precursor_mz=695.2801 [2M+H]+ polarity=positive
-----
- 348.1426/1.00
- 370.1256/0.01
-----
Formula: C17H16F3N5
Fragments: 348.1426 C17H17F3N5+
Instrument: Bruker timsTOF Pro 2
Collision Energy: 40 eV
Ccs: 238.3
